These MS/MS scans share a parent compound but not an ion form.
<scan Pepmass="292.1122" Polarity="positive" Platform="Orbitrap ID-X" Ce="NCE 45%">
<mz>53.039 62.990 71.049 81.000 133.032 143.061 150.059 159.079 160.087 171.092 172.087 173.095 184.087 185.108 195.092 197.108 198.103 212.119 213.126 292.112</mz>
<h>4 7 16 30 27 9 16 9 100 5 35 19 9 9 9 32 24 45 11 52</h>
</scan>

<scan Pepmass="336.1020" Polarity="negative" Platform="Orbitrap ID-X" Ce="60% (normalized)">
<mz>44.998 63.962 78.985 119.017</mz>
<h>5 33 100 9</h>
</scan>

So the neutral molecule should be 291.1049 from 292.1122 as [M+H]+, 291.1038 from 336.1020 as [M+HCOO]-.
{"formula": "C14H17N3O2S", "fragments": "from the [M+H]+ precursor, 212.119 C13H14N3+, 197.108 C13H13N2+, 172.087 C10H10N3+, 160.087 C9H10N3+, 81.000 CH5O2S+", "smiles": "C(Nc1ncnc2ccc(C)cc12)C1(S(C)(=O)=O)CC1"}
